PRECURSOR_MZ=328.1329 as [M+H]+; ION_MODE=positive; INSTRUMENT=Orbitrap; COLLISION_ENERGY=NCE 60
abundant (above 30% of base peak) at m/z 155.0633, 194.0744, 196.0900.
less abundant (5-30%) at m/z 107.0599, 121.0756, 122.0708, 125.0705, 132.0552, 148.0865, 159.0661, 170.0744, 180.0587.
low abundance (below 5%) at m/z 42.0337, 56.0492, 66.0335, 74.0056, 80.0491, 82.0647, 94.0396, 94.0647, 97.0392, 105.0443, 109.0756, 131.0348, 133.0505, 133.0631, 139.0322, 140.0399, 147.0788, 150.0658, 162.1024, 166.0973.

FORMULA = C15H17N7S
GROUPS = aniline nitrogen; nitrile; thioether; pyrimidine
SMILES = CSc1nc(C)cc(N(C)C2CN(c3nccnc3C#N)C2)n1
